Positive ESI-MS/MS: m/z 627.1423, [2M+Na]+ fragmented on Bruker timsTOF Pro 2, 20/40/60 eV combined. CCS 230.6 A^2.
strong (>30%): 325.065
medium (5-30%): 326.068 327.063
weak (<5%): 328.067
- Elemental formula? C12H18N2O3S2
- Assign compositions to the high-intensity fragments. 325.065 C12H18N2NaO3S2+
